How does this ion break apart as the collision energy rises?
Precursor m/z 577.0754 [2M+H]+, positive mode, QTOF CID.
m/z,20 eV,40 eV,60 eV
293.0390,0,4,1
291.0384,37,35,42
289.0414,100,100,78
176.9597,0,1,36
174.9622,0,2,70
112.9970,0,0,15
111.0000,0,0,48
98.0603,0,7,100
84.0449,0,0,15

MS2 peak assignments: 174.9622 C6H4ClO2S+, 111.0000 C6H4Cl+, 98.0603 C5H8NO+, 84.0449 C4H6NO+. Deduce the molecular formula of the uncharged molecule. C11H13ClN2O3S. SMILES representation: O=C1CCC(CNS(=O)(=O)c2ccccc2Cl)N1.
